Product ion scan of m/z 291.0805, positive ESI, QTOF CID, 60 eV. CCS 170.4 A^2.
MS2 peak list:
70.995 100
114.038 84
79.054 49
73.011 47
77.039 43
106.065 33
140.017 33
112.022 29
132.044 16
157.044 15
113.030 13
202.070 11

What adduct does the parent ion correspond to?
[M+H]+
Neutral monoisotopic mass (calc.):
290.0725
Which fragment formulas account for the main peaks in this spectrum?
157.044 C6H9N2OS+; 140.017 C6H6NOS+; 132.044 C8H6NO+; 114.038 C5H8NS+; 112.022 C5H6NS+; 106.065 C7H8N+; 79.054 C6H7+; 77.039 C6H5+
What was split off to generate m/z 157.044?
C8H6O2
Candidate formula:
C14H14N2O3S
Identify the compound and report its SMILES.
Cc1nc(C)c(C(=O)NC(C(=O)O)c2ccccc2)s1
